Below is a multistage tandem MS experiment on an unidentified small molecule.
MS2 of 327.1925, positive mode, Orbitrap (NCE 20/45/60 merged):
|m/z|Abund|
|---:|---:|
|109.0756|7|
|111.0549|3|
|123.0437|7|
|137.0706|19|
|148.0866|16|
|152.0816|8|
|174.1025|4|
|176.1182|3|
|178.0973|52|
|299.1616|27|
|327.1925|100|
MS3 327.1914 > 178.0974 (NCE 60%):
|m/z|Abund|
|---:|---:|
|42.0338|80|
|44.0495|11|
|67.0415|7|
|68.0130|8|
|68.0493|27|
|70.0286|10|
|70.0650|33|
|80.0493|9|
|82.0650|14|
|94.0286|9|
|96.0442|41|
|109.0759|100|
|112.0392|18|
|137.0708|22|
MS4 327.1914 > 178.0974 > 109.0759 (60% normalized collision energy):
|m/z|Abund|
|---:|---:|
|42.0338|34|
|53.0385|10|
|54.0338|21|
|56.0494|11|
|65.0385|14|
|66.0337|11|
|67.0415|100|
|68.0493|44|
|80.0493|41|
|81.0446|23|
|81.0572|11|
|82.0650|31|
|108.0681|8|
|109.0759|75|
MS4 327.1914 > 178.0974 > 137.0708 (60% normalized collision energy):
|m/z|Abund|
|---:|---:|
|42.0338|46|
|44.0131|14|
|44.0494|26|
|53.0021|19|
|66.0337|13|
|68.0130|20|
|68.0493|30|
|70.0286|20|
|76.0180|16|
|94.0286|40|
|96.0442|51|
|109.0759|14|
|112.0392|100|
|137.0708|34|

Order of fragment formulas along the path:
C17H23N6O+ -(C8H11N3)-> C9H12N3O+ -(C2H3N)-> C7H9N2O+
{"adduct": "[M+H]+", "formula": "C17H22N6O", "smiles": "COc1cc(N2CCN(c3cc(C4CCC4)ncn3)CC2)ncn1"}
